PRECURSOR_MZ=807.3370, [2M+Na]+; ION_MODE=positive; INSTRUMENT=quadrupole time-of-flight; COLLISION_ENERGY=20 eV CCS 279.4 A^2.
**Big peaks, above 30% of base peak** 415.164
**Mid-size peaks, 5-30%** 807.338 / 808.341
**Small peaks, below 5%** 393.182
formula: C23H24N2O4
